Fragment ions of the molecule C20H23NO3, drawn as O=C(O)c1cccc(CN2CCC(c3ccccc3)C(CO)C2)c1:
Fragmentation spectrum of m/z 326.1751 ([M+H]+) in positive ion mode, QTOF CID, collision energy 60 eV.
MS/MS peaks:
77.0387(0.328); 79.0544(0.163); 89.0388(0.094); 91.0547(0.118); 107.0497(0.203); 117.0339(0.038); 135.0447(1.000)
